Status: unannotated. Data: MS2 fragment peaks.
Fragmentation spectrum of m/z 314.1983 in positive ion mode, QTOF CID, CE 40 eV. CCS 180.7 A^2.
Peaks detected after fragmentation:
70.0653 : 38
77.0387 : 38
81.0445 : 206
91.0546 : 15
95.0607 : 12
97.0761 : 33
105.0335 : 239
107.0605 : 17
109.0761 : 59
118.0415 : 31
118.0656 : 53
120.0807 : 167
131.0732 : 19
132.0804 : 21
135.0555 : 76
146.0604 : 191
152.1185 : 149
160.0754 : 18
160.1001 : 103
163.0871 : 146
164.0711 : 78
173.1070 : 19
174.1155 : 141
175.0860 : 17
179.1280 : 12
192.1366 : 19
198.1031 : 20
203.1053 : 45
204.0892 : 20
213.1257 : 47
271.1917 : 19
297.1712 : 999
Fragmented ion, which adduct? [M+H]+. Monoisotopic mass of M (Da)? 313.1903. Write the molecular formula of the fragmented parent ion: C17H24N5O+. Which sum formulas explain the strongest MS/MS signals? 297.1712 C17H21N4O+; 105.0335 C7H5O+; 81.0445 C4H5N2+. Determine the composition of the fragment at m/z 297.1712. C17H21N4O+. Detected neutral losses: H3N (ammonia) to 297.1712. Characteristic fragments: 105.0335 = benzoyl. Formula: C17H23N5O. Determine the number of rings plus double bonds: 9. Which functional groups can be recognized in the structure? amide; tertiary amine; aniline nitrogen; benzene ring; piperazine; pyrazole. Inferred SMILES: N1(CCCc2cn[nH]c2)CCN(c2ccc(C(N)=O)cc2)CC1.
